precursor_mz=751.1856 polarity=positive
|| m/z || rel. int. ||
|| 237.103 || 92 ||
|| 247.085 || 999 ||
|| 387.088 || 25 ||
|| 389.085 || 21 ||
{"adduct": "[2M+Na]+", "neutral_mass": "364.0979", "formula": "C21H17ClN2O2", "fragments": "237.103 C15H13N2O+", "groups": "amide, benzene ring, pyridine, aryl chloride", "smiles": "O=C(C1Cc2cc(Cl)ccc2O1)N(Cc1ccccc1)c1ccccn1", "instrument": "Bruker timsTOF Pro 2", "collision_energy": "60 eV", "ccs": "268.0"}
